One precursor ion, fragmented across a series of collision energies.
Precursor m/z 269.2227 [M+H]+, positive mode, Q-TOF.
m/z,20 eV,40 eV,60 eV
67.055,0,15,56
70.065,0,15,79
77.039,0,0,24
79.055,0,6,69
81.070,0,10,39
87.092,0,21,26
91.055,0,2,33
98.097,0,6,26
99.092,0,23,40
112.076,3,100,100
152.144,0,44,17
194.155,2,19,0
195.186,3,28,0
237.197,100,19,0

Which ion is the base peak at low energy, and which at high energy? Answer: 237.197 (C14H25N2O+) and 112.076 (C6H10NO+), respectively.
{"formula": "C15H28N2O2", "smiles": "COC1(CN2CCN(C(C)=O)CC2)CCCCCC1", "name": "1-{4-[(1-methoxycycloheptyl)methyl]piperazin-1-yl}ethan-1-one"}
